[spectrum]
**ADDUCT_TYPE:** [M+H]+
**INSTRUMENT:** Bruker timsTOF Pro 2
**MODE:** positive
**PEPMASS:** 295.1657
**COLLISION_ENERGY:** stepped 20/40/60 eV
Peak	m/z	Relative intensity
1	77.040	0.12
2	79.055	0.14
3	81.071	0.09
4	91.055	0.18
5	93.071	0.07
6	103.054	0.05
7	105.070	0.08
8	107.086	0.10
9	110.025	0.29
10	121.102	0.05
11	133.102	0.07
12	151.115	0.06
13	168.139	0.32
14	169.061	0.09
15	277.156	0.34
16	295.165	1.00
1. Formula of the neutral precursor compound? C15H22N2O4
2. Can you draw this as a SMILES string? Cc1conc1C(=O)N1CC2(CCOCC2)CCC1CO
3. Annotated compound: [2-(4-methyl-1,2-oxazole-3-carbonyl)-9-oxa-2-azaspiro[5.5]undecan-3-yl]methanol
